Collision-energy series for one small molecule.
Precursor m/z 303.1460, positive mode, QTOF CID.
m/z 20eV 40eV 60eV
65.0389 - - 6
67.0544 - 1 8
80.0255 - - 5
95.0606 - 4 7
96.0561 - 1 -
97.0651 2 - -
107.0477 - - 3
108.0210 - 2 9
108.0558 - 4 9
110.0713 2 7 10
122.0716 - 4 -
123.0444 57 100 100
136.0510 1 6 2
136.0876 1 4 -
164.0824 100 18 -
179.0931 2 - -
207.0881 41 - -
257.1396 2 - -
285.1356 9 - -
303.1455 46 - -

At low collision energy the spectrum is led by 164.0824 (C8H10N3O+); at high energy, 123.0444 (C7H7O2+) takes over.
adduct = [M+H]+
fragments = 207.0881 C9H11N4O2+; 164.0824 C8H10N3O+; 123.0444 C7H7O2+; 110.0713 C5H8N3+
formula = C15H18N4O3
name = 5-ethyl-N-[1-(1-methyl-1H-pyrazol-4-yl)-2-oxopyrrolidin-3-yl]furan-2-carboxamide
smiles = C(=O)(NC1CCN(c2cnn(C)c2)C1=O)c1ccc(CC)o1
